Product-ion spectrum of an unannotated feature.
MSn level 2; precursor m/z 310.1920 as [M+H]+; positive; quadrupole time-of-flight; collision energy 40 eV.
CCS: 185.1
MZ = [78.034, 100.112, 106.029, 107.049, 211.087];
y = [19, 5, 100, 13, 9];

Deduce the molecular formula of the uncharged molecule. C19H23N3O
Which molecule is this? N-{4-[(2-methylpiperidin-1-yl)methyl]phenyl}pyridine-3-carboxamide
Q: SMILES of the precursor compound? c1(C(=O)Nc2ccc(CN3CCCCC3C)cc2)cccnc1
